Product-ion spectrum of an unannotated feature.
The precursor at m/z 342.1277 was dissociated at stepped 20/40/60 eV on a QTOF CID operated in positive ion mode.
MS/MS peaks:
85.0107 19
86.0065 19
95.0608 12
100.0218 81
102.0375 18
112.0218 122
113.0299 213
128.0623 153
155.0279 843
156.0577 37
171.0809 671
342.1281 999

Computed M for [M+H]+: 342.1277 - 1.0073 = 341.1204
Within 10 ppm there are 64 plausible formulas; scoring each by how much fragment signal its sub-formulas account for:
C10H21ClFN7OS +1.0 ppm, 100%
C9H21FN7O2PS +1.5 ppm, 100%
C15H20FN3O3S -1.5 ppm, 100%
C18H19N3O2S +1.8 ppm, 100%
C11H16FN9OS +6.4 ppm, 100%
Fragment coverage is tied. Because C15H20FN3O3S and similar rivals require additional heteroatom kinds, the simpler C18H19N3O2S is chosen (+1.8 ppm; RDBE 11).
Product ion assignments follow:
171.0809 C12H11O+, loss of C6H9N3OS
156.0577 C6H10N3S+, loss of C12H10O2
155.0279 C6H7N2OS+, loss of C12H13NO
128.0623 C10H8+, loss of C8H12N3O2S
113.0299 C5H7NS+, loss of C13H13N2O2
112.0218 C5H6NS+, loss of C13H14N2O2
100.0218 C4H6NS+, loss of C14H14N2O2
Product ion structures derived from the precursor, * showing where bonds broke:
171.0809 *Cc1ccc2cc(OC)ccc2c1
155.0279 *C(=O)NCc1scnc1C
128.0623 *c1ccc2cc(*)ccc2c1
113.0299 *Cc1scnc1C
This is 1-[(6-methoxynaphthalen-2-yl)methyl]-3-[(4-methyl-1,3-thiazol-5-yl)methyl]urea (C18H19N3O2S): n1csc(CNC(=O)NCc2ccc3cc(OC)ccc3c2)c1C
